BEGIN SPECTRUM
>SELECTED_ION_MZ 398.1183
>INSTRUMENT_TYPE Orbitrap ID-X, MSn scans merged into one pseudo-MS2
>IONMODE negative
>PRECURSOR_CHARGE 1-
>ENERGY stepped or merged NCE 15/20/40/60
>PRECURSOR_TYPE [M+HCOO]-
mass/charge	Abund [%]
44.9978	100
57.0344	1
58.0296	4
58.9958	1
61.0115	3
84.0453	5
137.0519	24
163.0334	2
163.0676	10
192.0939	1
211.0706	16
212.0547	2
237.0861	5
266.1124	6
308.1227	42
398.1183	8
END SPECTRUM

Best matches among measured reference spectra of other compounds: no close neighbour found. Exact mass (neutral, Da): 353.1209. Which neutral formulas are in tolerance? C27H15N (-1.0 ppm), C15H22ClF2NO4 (-1.3 ppm), C16H20FN3O3S (-2.4 ppm), C12H22ClFN5O2P (+4.9 ppm); 41 CHNOPSFCl formulas within 5 ppm. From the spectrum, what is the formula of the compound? C16H20FN3O3S. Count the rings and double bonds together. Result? 8. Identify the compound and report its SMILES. CC(=O)NCC1CN(c2ccc(N3CCSCC3)c(F)c2)C(=O)O1. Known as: Sutezolid.
